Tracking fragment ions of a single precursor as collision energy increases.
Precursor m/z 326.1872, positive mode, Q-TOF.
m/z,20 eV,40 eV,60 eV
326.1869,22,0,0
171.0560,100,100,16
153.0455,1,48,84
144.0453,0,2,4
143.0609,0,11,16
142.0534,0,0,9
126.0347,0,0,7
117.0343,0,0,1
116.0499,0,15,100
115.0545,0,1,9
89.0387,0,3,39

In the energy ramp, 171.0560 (C10H7N2O+) starts as the base peak and 116.0499 (C8H6N+) ends as it.
ADDUCT: [M+H]+
FRAGMENTS: 171.0560 C10H7N2O+, 153.0455 C10H5N2+, 143.0609 C9H7N2+, 116.0499 C8H6N+, 89.0387 C7H5+
FORMULA: C19H23N3O2
SMILES: O=C(c1ccccc1-c1cn[nH]c1)N1CCOCC(C2CCC2)C1
